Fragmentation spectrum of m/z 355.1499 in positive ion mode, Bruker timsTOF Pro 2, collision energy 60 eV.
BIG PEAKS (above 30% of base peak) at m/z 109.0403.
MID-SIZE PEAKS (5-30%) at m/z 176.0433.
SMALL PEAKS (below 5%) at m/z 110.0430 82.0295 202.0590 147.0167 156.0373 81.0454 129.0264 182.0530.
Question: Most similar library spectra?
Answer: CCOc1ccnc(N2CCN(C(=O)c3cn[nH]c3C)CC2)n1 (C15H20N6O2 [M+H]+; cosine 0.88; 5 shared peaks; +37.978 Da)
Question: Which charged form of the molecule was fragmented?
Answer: [M+H]+
Question: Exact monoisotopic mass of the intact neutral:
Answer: 354.1416
Question: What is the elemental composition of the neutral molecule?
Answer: C15H17F3N6O
Question: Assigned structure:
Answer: FC(F)(F)c1ccnc(N2CCC(NC(=O)c3cnn(C)c3)CC2)n1
